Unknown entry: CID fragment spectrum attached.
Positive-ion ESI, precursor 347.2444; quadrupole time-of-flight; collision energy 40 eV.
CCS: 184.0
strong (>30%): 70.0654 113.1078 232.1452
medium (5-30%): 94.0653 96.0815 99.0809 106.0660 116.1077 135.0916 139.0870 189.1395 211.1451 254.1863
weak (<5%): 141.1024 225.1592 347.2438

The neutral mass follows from [M+H]+ as 347.2444 - 1.0073 = 346.2371 Da.
Mass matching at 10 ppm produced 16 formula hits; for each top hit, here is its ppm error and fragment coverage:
C19H30N4O2 +0.7 ppm, 100%
C14H31ClN8 +3.2 ppm, 83%
C17H35N2O3P -4.1 ppm, 91%
C12H27FN10O +5.2 ppm, 96%
C15H26N10 +8.5 ppm, 87%
On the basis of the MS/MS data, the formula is C19H30N4O2 (+0.7 ppm; 7 rings and double bonds).
Here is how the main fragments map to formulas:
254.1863 C13H24N3O2+, loss of C6H7N
232.1452 C13H18N3O+, loss of C6H13NO
139.0870 C7H11N2O+, loss of C12H20N2O
113.1078 C6H13N2+, loss of C13H18N2O2
70.0654 C4H8N+, loss of C15H23N3O2
Fragment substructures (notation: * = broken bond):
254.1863 *CN1CCC(NC(=O)NC(C)C2CCCO2)CC1
232.1452 *C(=O)NC1CCN(CCc2ccncc2)CC1
139.0870 *CN1CCC(NC(*)=O)CC1
113.1078 *CN1CCC(N*)CC1
Structure: CC(NC(=O)NC1CCN(CCc2ccncc2)CC1)C1CCCO1 (C19H30N4O2).
